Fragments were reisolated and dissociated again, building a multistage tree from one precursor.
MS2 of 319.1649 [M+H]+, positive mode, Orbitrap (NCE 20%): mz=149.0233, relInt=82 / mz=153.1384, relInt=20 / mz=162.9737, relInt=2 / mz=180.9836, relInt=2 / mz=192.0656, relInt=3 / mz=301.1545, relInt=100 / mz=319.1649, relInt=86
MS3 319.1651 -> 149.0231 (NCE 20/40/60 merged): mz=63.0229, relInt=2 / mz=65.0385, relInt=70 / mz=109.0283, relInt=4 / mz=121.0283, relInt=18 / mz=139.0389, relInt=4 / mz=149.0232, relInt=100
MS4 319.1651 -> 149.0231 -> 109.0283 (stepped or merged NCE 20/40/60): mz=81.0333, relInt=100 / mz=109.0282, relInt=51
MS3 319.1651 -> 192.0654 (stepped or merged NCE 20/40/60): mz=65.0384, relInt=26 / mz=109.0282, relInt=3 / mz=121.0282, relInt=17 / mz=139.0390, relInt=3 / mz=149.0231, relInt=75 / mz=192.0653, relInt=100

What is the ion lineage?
C17H23N2O4+ -(C9H18N2O)-> C8H5O3+ -(C2O)-> C6H5O2+
C17H23N2O4+ -(C7H13NO)-> C10H10NO3+
Q: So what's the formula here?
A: C17H22N2O4
Q: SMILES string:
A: C1CN(CC(O)C2CC2)CCN1C(=O)c1ccc2c(c1)OCO2
